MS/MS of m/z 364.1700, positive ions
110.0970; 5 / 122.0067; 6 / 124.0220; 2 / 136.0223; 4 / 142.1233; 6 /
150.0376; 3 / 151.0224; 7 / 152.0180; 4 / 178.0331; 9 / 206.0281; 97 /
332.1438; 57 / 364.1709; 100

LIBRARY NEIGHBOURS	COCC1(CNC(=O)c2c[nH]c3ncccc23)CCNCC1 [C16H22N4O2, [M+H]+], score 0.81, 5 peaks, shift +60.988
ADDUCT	[M+H]+
CANDIDATE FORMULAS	C18H25N3O3S (+2.9 ppm), C16H27FNO5P (+4.5 ppm), C19H26NO4P (+7.7 ppm); 62 CHNOPSFCl formulas within 10 ppm
FORMULA	C18H25N3O3S
FRAGMENTS	332.1438 C17H22N3O2S+, 206.0281 C10H8NO2S+, 178.0331 C9H8NOS+, 151.0224 C8H7OS+, 142.1233 C8H16NO+
SMILES	COCC1(CNC(=O)c2ccc3c(c2)NC(=O)CCS3)CCNCC1
INSTRUMENT	Bruker timsTOF Pro 2
COLLISION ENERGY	stepped 20/40/60 eV
CCS	196.2
